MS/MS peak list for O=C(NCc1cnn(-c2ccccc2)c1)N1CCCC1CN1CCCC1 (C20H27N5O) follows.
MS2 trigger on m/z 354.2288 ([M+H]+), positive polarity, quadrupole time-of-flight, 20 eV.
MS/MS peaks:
155.1552=100 = C9H19N2+, 354.2290=65 = C20H28N5O+, 84.0814=8 = C5H10N+, 157.0771=7 = C10H9N2+, 283.1562=6 = C16H19N4O+
